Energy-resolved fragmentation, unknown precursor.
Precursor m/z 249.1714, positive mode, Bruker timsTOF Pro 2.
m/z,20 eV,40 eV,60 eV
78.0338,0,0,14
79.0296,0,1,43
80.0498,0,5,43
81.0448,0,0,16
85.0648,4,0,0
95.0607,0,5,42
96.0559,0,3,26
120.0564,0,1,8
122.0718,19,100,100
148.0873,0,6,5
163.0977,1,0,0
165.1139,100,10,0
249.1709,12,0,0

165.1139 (C8H13N4+) dominates at low energy and 122.0718 (C6H8N3+) at high energy.
- Which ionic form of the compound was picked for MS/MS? [M+H]+
- MS2 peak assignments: 165.1139 C8H13N4+, 122.0718 C6H8N3+, 96.0559 C4H6N3+, 95.0607 C5H7N2+, 81.0448 C4H5N2+, 80.0498 C5H6N+, 79.0296 C4H3N2+, 78.0338 C5H4N+
- Which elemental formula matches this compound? C13H20N4O
- Annotated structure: N1(c2ncccn2)CCN(C(=O)CC(C)C)CC1
